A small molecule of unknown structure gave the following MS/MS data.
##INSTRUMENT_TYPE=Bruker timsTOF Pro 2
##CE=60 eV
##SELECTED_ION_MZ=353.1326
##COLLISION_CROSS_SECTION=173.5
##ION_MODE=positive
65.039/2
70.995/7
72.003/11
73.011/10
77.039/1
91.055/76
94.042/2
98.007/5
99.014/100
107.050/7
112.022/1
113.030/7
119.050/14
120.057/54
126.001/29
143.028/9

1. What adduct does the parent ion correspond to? [M+H]+
2. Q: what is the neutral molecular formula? C20H20N2O2S
3. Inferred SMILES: Cc1ncsc1C(=O)NCCc1ccc(OCc2ccccc2)cc1
